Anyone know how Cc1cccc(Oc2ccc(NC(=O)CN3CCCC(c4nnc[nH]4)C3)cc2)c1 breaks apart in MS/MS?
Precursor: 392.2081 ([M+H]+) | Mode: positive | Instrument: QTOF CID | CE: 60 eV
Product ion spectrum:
70.0654 ... 0.03; 78.0340 ... 0.05; 82.0652 ... 0.03; 95.0604 ... 0.09; 96.0559 ... 0.17; 96.0811 ... 0.13; 108.0560 ... 0.02; 109.0762 ... 0.02; 120.0557 ... 0.04; 122.0715 ... 1.00; 136.0871 ... 0.08; 137.0836 ... 0.07; 165.1138 ... 0.54
Collision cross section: 209.3
